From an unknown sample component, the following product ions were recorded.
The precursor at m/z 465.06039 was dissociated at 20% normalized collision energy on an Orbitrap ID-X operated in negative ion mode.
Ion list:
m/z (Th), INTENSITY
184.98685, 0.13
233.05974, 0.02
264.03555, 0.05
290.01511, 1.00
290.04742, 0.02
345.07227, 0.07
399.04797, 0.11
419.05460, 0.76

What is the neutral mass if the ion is [M+HCOO]-? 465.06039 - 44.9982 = 420.0622 Da.
formula_candidates=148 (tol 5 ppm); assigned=C19H15ClF2N4OS; error=-0.3 ppm; rdbe=13
My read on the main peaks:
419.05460 C19H14ClF2N4OS-, loss of formic acid from the adduct (CH2O2)
399.04797 C19H13ClFN4OS-, loss of CH3FO2
Pretty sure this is O=C(CSc1cc(NCc2ccc(Cl)cc2)ncn1)Nc1cc(F)ccc1F - formula checks out as C19H15ClF2N4OS.
